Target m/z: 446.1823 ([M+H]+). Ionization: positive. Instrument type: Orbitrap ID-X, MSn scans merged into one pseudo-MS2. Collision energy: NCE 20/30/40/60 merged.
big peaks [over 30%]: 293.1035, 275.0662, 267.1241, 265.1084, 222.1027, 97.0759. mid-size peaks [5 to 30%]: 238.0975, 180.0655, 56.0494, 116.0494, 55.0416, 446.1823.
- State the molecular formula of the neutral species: C24H23N5O4
- Major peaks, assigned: 293.1035 C16H13N4O2+; 267.1241 C15H15N4O+; 265.1084 C15H13N4O+; 238.0975 C14H12N3O+; 222.1027 C14H12N3+; 180.0655 C9H10NO3+; 56.0494 C3H6N+; 55.0416 C3H5N+
- Report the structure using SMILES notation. COc1cc(NC(=O)N2CCc3c(nc4cc(-c5ccccc5)[nH]n4c3=O)C2)cc(OC)c1
